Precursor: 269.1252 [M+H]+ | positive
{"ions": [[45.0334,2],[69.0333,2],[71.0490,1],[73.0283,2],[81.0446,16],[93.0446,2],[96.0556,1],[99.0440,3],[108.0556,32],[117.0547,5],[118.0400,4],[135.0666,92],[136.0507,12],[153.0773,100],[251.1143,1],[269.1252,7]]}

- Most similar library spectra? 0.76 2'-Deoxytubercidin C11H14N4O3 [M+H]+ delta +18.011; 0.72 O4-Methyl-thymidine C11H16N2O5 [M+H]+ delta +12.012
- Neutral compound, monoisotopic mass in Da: 268.1172
- Formula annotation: C11H16N4O4
- What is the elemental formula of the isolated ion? C11H17N4O4+
- Main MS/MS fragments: 153.0773 C6H9N4O+, 135.0666 C6H7N4+, 108.0556 C5H6N3+
- Anyone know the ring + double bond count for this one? 6
- What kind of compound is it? Organoheterocyclic compounds / Imidazodiazepines
- Compound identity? pentostatin
- Enter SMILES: OCC1OC(n2cnc3c2NC=NCC3O)CC1O
- Where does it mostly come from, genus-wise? Streptomyces
- Instrument: Orbitrap ID-X
- CE: merged NCE 20/30/60
